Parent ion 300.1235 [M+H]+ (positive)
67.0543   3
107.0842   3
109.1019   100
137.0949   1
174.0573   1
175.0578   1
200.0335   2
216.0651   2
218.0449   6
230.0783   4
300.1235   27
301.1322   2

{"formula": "C17H17NO4", "class": "Benzenoids > Benzene and substituted derivatives", "smiles": "CC1=CC(C)C2C(=O)N(c3ccc(C(=O)O)cc3)C(=O)C2C1", "instrument": "Bruker timsTOF Pro 2", "collision_energy": "20 eV", "ccs": "170.0"}
